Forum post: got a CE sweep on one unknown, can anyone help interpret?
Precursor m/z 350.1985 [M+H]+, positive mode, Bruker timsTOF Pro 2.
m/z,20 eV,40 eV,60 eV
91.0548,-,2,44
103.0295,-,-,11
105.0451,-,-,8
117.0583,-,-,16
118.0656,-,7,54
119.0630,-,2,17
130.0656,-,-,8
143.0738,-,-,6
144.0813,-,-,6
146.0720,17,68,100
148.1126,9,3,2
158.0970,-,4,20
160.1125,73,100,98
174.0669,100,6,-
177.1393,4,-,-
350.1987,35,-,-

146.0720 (C8H8N3+) becomes the base peak at high energy, while 174.0669 (C9H8N3O+) holds that role at low energy.
- Main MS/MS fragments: 174.0669 C9H8N3O+, 160.1125 C11H14N+, 158.0970 C11H12N+, 146.0720 C8H8N3+, 118.0656 C8H8N+, 117.0583 C8H7N+, 103.0295 C6H3N2+, 91.0548 C7H7+
- Write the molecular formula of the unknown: C20H23N5O
- SMILES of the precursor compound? CN(CC(=O)NCc1ccccc1N1CCCC1)c1ccc(C#N)cn1
